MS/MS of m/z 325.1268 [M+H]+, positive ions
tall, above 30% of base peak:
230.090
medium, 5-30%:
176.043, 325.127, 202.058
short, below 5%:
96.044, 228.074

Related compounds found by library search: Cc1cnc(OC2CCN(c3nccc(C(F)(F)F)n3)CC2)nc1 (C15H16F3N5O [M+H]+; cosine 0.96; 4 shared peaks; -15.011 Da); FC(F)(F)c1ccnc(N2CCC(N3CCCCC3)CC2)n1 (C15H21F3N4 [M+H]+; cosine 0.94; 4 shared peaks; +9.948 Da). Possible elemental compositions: C15H15F3N4O (-0.8 ppm), C7H19F3N6O3S (+1.2 ppm), C12H16N6O5 (+4.0 ppm); 28 CHNOPSFCl formulas within 5 ppm. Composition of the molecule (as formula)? C15H15F3N4O. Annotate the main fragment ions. 230.090 C10H11F3N3+, 228.074 C10H9F3N3+, 202.058 C8H7F3N3+, 176.043 C6H5F3N3+, 96.044 C5H6NO+. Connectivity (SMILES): FC(F)(F)c1ccnc(N2CCC(COc3ccccn3)C2)n1. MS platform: Orbitrap ID-X. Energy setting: NCE 30.
